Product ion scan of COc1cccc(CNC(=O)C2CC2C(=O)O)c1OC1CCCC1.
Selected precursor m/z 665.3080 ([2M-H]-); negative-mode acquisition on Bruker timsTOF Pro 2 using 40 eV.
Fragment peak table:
+++, > 30 %: 332.1506 [C18H22NO5-]
++, 5–30 %: 128.0351 [C5H6NO3-],196.0982,220.0981 [C12H14NO3-],264.0877 [C13H14NO5-]
Ion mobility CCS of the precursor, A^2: 251.0
